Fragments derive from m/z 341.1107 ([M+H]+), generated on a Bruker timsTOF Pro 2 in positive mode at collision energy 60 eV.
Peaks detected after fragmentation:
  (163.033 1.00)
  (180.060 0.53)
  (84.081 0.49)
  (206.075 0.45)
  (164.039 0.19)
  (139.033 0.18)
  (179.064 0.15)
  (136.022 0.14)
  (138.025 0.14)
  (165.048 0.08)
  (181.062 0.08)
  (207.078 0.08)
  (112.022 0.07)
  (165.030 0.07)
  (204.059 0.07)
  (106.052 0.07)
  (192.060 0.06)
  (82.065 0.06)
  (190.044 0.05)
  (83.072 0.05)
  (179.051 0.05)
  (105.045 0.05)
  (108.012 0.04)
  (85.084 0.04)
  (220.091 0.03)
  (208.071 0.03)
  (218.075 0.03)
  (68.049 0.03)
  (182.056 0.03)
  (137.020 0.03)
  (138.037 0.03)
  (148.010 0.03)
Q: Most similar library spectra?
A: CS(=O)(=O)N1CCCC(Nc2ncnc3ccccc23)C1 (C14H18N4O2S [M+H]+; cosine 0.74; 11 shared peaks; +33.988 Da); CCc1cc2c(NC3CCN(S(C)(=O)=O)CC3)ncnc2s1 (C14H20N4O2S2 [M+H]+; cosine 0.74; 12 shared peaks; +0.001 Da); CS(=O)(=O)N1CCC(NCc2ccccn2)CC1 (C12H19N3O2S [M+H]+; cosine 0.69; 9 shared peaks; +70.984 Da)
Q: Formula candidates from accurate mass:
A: C14H20N4O2S2 (+1.9 ppm), C13H22ClFN2O3S (+3.1 ppm), C13H24O6S2 (+5.9 ppm), C10H18ClFN6O4 (-8.2 ppm); 89 CHNOPSFCl formulas within 10 ppm
Q: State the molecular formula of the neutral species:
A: C14H20N4O2S2
Q: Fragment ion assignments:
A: 206.075 C10H12N3S+, 180.060 C8H10N3S+, 165.048 C8H9N2S+, 163.033 C8H7N2S+, 84.081 C5H10N+
Q: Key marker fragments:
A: 84.081 = tetrahydropyridinium (piperidine type)
Q: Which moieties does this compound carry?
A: sulfonamide, piperidine, thiophene, pyrimidine
Q: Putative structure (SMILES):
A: Cc1nc(NC2CCN(S(C)(=O)=O)CC2)c2c(C)csc2n1
